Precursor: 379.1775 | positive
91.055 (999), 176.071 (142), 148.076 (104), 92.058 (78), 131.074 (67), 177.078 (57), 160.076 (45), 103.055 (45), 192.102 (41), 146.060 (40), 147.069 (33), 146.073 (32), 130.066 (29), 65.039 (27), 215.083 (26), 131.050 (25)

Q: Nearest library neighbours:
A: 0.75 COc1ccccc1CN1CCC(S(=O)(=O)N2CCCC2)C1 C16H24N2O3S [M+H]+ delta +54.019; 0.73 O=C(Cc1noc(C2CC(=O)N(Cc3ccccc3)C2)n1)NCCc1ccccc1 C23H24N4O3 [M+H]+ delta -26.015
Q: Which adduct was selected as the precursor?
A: [M+H]+
Q: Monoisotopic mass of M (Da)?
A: 378.1692
Q: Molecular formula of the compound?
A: C21H22N4O3
Q: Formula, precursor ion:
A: C21H23N4O3+
Q: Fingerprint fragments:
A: 91.055 = benzyl/tropylium
Q: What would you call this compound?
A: 2-(1-benzyl-1H-1,2,3-triazole-4-carbonyl)-6,7-dimethoxy-1,2,3,4-tetrahydroisoquinoline
Q: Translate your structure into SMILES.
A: COc1cc2c(cc1OC)CN(C(=O)c1cn(Cc3ccccc3)nn1)CC2
Q: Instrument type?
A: Bruker timsTOF Pro 2
Q: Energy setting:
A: 60 eV
Q: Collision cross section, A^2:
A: 197.0
